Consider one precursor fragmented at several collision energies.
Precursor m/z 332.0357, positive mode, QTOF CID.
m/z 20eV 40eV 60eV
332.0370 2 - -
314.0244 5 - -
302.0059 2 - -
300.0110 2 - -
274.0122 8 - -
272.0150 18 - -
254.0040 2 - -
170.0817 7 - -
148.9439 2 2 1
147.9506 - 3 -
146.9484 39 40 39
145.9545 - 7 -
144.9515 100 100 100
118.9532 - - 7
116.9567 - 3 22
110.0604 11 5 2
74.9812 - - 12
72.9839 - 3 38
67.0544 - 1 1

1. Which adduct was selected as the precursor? [M+H]+
2. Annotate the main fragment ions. 272.0150 C11H11ClNO3S+, 144.9515 C5H2ClOS+, 116.9567 C4H2ClS+, 110.0604 C6H8NO+
3. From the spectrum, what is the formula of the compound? C13H14ClNO5S
4. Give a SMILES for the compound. COC(=O)C(NC(=O)c1ccc(Cl)s1)C1CC(C(=O)O)C1
